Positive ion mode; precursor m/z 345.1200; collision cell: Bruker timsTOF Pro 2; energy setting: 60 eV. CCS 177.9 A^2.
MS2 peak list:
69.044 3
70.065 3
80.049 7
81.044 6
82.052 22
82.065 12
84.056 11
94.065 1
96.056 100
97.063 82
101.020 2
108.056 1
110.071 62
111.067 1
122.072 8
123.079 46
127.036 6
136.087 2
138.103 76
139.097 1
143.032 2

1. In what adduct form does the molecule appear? [M+H]+
2. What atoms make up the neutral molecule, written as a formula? C14H18F2N4O2S
3. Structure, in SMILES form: Cc1nnc(C(NS(=O)(=O)c2cc(C)c(F)cc2F)C(C)C)[nH]1
